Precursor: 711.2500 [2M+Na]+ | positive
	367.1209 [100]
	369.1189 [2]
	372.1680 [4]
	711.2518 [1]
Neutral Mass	344.1307
Formula	C17H20N4O2S
Instrument	Bruker timsTOF Pro 2
Collision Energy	stepped 20/40/60 eV
Ccs	252.5
